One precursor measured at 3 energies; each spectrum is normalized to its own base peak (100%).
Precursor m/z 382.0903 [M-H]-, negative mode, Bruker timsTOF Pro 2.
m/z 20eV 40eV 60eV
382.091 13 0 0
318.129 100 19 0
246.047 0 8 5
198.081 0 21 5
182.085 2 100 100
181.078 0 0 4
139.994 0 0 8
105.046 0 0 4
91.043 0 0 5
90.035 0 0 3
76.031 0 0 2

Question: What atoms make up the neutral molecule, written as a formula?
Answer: C16H21N3O4S2
Question: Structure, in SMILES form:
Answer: c1ccnc(NS(=O)(=O)c2ccc(S(=O)(=O)N(CC)CC)cc2)c1C
